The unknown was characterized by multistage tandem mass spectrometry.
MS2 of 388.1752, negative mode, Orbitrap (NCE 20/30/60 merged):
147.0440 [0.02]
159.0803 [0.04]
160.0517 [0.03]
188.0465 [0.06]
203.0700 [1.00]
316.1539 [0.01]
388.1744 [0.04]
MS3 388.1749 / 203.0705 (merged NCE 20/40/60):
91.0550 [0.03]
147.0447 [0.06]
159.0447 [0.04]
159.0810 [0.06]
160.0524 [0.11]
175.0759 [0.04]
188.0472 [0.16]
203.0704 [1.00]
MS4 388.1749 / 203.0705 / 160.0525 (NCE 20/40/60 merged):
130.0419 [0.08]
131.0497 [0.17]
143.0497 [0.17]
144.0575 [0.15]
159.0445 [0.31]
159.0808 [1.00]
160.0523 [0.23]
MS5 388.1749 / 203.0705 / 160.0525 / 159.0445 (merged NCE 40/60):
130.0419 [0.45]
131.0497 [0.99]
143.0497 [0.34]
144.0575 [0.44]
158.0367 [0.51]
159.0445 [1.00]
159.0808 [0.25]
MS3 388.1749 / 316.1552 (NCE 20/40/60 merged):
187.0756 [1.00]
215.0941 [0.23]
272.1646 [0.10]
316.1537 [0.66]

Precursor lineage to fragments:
C21H26NO6-, minus C9H15NO3 gives C12H11O3-, minus C2H3O gives C10H8O2-, minus H gives C10H7O2-
C21H26NO6-, minus C3H4O2 gives C18H22NO4-
ADDUCT	[M-H]-
FORMULA	C21H27NO6
SMILES	CC(Oc1ccc2c(CC)cc(=O)oc2c1C)C(=O)NC(CC(C)C)C(=O)O
NAME	EiM07-16861
